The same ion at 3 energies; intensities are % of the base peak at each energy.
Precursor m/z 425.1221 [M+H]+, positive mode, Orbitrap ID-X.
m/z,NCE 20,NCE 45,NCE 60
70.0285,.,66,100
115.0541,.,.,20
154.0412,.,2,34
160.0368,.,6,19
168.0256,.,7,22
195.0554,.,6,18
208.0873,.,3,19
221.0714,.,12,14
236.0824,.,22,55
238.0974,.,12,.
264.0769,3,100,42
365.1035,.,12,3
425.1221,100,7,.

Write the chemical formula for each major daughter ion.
365.1035 C22H13N4O2+, 264.0769 C15H10N3O2+, 238.0974 C14H12N3O+, 221.0714 C14H9N2O+, 208.0873 C13H10N3+, 168.0256 C8H4F2NO+, 160.0368 C7H5F3N+, 115.0541 C9H7+
Neutral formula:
C22H15F3N4O2
Any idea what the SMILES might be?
Nc1nccc(Oc2ccc3c(C(=O)Nc4cccc(C(F)(F)F)c4)cccc3c2)n1
